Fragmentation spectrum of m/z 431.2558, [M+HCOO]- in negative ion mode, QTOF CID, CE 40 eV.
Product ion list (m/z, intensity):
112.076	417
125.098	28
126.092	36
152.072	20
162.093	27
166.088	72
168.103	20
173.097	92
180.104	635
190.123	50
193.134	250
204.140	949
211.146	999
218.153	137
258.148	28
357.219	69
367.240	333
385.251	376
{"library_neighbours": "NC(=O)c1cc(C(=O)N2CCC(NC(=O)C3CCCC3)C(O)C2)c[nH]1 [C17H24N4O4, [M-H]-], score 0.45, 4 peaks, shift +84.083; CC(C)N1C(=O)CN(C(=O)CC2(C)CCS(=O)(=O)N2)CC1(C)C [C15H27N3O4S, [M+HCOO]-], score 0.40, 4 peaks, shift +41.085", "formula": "C23H34N2O3", "neutral_losses": "CH2O2 (formic acid from the adduct) to 385.251", "smiles": "CC(C)C(CC(=O)N1CCC(O)(CNC(=O)C2(C)CCC2)C1)c1ccccc1"}
